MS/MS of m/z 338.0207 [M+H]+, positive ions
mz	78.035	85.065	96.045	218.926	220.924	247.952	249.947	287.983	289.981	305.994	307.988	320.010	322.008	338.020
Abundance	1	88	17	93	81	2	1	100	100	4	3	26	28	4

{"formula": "C12H14BrF2NO3", "precursor_ion": "C12H15BrF2NO3+", "fragments": "320.010 C12H13BrF2NO2+; 287.983 C11H9BrF2NO+; 218.926 C7H2BrF2O+; 96.045 C5H6NO+; 85.065 C5H9O+", "smiles": "c1(Br)cc(F)c(C(=O)NCC(C)(O)COC)c(F)c1", "instrument": "Bruker timsTOF Pro 2", "collision_energy": "20 eV", "ccs": "161.2"}
